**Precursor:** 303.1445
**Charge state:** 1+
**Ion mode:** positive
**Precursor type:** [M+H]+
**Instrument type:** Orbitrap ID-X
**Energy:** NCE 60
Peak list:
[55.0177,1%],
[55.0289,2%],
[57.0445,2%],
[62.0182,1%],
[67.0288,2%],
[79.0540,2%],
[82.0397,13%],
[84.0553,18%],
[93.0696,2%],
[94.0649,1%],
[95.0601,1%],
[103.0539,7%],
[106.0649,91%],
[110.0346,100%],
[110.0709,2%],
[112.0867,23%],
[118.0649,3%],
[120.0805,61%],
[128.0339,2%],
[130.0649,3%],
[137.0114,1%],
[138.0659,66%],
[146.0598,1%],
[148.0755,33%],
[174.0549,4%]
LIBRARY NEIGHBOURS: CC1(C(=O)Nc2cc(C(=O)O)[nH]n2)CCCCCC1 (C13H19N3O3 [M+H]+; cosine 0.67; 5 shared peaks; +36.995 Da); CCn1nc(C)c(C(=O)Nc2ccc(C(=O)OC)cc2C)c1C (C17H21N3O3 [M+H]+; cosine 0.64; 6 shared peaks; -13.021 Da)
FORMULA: C15H18N4O3
FRAGMENTS: 148.0755 C9H10NO+, 138.0659 C6H8N3O+, 120.0805 C8H10N+, 110.0346 C4H4N3O+, 106.0649 C7H8N+
GROUPS: carboxylic acid, urea, benzene ring, pyrazole
SMILES: OC(=O)CCc1cccc(NC(=O)Nc2ccn(CC)n2)c1
